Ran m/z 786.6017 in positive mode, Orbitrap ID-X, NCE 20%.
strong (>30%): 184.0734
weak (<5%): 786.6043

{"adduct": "[M]+", "formula": "C44H85NO8P+", "precursor_ion": "C44H85NO8P+", "name": "1,2-Dioleoyl-sn-Glycero-3-Phosphocholine", "smiles": "CCCCCCCCC=CCCCCCCCC(=O)OCC(COP(=O)(O)OCC[N+](C)(C)C)OC(=O)CCCCCCCC=CCCCCCCCC"}
